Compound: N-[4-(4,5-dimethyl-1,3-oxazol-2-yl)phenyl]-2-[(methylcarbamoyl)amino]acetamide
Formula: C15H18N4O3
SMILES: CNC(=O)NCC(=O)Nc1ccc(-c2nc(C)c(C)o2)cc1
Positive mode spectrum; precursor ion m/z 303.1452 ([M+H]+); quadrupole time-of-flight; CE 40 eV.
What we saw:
- ≤ 5 %: 146.085 [C9H10N2+]; 190.087; 246.124 [C13H16N3O2+]
- 5–30 %: 119.060 [C7H7N2+]; 120.045 [C7H6NO+]; 188.095 [C11H12N2O+]; 201.103 [C12H13N2O+]; 215.082 [C12H11N2O2+]; 272.103 [C14H14N3O3+]
- > 30 %: 189.103 [C11H13N2O+]
